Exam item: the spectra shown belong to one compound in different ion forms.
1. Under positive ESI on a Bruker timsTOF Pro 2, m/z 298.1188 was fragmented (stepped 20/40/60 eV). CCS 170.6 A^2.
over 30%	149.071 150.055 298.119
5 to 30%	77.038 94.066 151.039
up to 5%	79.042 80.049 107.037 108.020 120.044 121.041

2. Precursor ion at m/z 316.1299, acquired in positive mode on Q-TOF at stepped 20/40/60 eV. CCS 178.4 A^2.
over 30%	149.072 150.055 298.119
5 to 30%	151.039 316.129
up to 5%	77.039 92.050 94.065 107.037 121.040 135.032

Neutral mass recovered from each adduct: 315.1221 from 298.1188 as [M+H-H2O]+; 315.1226 from 316.1299 as [M+H]+.
So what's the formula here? C16H17N3O4
Assign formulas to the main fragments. from the [M+H-H2O]+ precursor, 151.039 C8H7O3+; 150.055 C8H8NO2+; 149.071 C8H9N2O+; 94.066 C6H8N+; 77.038 C6H5+
What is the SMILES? COc1cc(NC(=O)c2n[nH]c3c2CCCC3)ccc1C(=O)O
Give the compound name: 2-methoxy-4-(4,5,6,7-tetrahydro-1H-indazole-3-amido)benzoic acid
